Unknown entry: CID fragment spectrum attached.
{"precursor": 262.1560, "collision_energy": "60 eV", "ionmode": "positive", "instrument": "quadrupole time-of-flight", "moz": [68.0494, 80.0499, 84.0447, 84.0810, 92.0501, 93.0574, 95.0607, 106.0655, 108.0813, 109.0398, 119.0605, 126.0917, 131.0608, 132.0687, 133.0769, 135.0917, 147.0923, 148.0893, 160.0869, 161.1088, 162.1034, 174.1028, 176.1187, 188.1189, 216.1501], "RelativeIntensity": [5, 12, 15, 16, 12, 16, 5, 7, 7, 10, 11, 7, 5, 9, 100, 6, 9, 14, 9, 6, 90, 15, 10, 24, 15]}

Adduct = [M+H]+
Formula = C14H19N3O2
Smiles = Cc1cc(N2CCCC(C(=O)O)C2)nc(C2CC2)n1
Name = 1-(2-cyclopropyl-6-methylpyrimidin-4-yl)piperidine-3-carboxylic acid
